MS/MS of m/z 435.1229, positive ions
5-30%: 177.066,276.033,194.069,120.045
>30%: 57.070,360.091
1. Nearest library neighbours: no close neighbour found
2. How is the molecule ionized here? [M+H]+
3. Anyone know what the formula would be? C20H22N2O7S
4. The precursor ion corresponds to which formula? C20H23N2O7S+
5. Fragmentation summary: 360.091 C18H18NO5S+, 276.033 C13H10NO4S+, 194.069 C9H10N2O3+, 177.066 C9H9N2O2+, 57.070 C4H9+
6. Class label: Benzenoids > Benzene and substituted derivatives > Benzoic acids and derivatives
7. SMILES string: CC(C)(C)C(=O)Oc1ccc(S(=O)(=O)Nc2ccccc2C(=O)NCC(=O)O)cc1
8. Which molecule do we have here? Sivelestat
9. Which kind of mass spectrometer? Orbitrap ID-X
10. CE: 20% (normalized)
